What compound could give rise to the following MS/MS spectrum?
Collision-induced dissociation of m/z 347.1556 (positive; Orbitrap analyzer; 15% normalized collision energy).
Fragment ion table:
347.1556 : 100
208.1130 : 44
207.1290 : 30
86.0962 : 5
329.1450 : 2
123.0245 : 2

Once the [M+H]+ adduct is accounted for, M = 347.1556 - 1.0073 = 346.1483 Da.
Taking C19H20F2N2O2 from the 36 candidates at 5 ppm (-2.8 ppm error, RDBE 10).
Interpretation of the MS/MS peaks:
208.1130 C12H15FNO+, loss of C7H6FNO
207.1290 C12H16FN2+, loss of C7H5FO2
86.0962 C5H12N+, loss of C14H9F2NO2
Formula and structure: C19H20F2N2O2; CC(C)(CNC(=O)c1cccc(F)c1)CNC(=O)c1cccc(F)c1
